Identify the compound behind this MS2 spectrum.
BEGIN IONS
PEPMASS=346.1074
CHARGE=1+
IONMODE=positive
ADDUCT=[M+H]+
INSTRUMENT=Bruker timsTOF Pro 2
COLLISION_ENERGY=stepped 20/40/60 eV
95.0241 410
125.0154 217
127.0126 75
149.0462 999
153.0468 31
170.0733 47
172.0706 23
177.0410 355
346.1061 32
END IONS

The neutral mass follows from [M+H]+ as 346.1074 - 1.0073 = 345.1001 Da.
Mass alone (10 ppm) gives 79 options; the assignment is C16H16ClN5O2, error +2.5 ppm, RDBE 11.
Taking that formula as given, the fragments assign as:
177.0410 C7H5N4O2+, loss of C9H12ClN
170.0733 C9H13ClN+, loss of C7H4N4O2
153.0468 C9H10Cl+, loss of C7H7N5O2
149.0462 C6H5N4O+, loss of C10H12ClNO
125.0154 C7H6Cl+, loss of C9H11N5O2; chlorobenzyl
Each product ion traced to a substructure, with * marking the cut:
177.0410 *C(=O)Cn1ncn2nccc2c1=O
170.0733 *NC(C)Cc1cccc(Cl)c1
153.0468 *C(C)Cc1cccc(Cl)c1
149.0462 *Cn1ncn2nccc2c1=O
So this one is N-[1-(3-chlorophenyl)propan-2-yl]-2-{4-oxo-4H,5H-pyrazolo[1,5-d][1,2,4]triazin-5-yl}acetamide, C16H16ClN5O2, with SMILES CC(Cc1cccc(Cl)c1)NC(=O)Cn1ncn2nccc2c1=O.
